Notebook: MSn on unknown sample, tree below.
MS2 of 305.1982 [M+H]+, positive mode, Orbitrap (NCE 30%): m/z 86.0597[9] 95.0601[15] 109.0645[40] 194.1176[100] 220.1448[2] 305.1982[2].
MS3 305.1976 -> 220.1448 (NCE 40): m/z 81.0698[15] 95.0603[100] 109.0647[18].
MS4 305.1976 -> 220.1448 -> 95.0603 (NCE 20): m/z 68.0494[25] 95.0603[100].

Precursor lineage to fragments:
C16H25N4O2+ -(C4H7NO)-> C12H18N3O+ -(C7H11NO)-> C5H7N2+
{"formula": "C16H24N4O2", "smiles": "Cn1cnc(CNC(=O)C2CCCCC2N2CCCC2=O)c1", "name": "rac-(1R,2S)-N-[(1-methyl-1H-imidazol-4-yl)methyl]-2-(2-oxopyrrolidin-1-yl)cyclohexane-1-carboxamide"}
